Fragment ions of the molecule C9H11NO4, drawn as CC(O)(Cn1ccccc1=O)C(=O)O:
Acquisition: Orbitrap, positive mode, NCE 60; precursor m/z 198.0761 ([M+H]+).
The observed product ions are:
m/z (Th)	Intensity
43.0177	4
57.0333	6
78.0336	4
80.0493	4
81.0571	6
96.0442	100
109.0521	3
110.0600	2
134.0601	3
152.0707	6
